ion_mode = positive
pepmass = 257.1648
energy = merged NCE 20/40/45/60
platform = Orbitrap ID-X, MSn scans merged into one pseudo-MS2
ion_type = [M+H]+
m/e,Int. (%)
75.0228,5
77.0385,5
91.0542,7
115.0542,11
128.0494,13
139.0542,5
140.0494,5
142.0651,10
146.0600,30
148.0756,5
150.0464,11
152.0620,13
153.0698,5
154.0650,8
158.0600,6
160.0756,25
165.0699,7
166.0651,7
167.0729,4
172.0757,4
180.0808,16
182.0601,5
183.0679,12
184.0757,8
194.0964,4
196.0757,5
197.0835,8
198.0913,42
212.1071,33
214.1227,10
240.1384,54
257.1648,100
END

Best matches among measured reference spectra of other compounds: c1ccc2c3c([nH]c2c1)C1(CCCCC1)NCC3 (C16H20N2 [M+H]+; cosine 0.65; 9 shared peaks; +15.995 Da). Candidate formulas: C16H20N2O (-0.2 ppm), C6H18F2N8O (+1.4 ppm), C13H21FN2O2 (-4.6 ppm); 5 CHNOPSFCl formulas within 5 ppm. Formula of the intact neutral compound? C16H20N2O. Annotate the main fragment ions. 240.1384 C16H18NO+, 212.1071 C14H14NO+, 198.0913 C13H12NO+. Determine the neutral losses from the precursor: H3N (ammonia) to 240.1384. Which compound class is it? Phenanthrolines. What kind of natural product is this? Alkaloids; Pseudoalkaloids; Terpenoid alkaloids. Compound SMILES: CC1=CC2Cc3[nH]c(=O)ccc3C3(C1)NCCCC23. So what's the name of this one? huperzine b.
